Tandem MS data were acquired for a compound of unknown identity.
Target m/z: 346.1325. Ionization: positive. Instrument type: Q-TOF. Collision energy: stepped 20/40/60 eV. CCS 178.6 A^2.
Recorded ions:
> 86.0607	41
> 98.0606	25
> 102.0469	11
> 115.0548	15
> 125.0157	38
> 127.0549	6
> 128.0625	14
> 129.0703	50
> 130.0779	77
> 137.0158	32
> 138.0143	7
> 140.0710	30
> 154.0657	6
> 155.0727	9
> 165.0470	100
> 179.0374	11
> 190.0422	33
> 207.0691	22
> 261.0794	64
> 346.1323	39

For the [M+H]+ case the neutral comes to 346.1325 - 1.0073 = 345.1252 Da.
Candidate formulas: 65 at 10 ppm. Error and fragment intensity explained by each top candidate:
C14H21FN3O4P -0.4 ppm, 87%
C18H20ClN3O2 +2.4 ppm, 99%
C17H20N3O3P +2.9 ppm, 99%
C16H16FN5O3 +4.4 ppm, 99%
Tie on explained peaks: C18H20ClN3O2 vs C17H20N3O3P. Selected C18H20ClN3O2 at +2.4 ppm, RDBE 10.
Interpretation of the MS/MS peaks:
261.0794 C14H14ClN2O+, loss of C4H7NO
165.0470 C10H10Cl+, loss of C8H11N3O2
137.0158 C8H6Cl+, loss of C10H15N3O2
130.0779 C10H10+, loss of C8H11ClN3O2
129.0703 C10H9+, loss of C8H12ClN3O2
125.0157 C7H6Cl+, loss of C11H15N3O2; chlorobenzyl
86.0607 C4H8NO+, loss of C14H13ClN2O
Best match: O=C1CCCN1CCc1nc(C2(c3cccc(Cl)c3)CCC2)no1 [C18H20ClN3O2]
